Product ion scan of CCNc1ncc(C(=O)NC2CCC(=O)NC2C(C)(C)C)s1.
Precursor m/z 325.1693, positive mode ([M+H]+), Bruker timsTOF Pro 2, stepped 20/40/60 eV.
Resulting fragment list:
99.002 6 C3H3N2S+
127.033 35 C5H7N2S+
155.028 100 C6H7N2OS+
325.170 3 C15H25N4O2S+
